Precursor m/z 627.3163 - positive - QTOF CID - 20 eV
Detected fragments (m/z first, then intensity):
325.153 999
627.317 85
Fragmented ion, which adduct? [2M+Na]+
Q: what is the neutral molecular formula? C17H22N2O3
Interpreted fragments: 325.153 C17H22N2NaO3+
Ring/double-bond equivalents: 8
